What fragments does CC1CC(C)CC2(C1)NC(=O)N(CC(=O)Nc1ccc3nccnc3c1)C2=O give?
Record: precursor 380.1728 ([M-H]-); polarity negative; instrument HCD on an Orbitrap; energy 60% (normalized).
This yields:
+++ (above 30% of base peak) at m/z 144.056 [C8H6N3-].
++ (5-30%) at m/z 41.998 [CNO-], 195.113 [C10H15N2O2-].
+ (below 5%) at m/z 199.062 [C10H7N4O-], 209.129 [C11H17N2O2-].
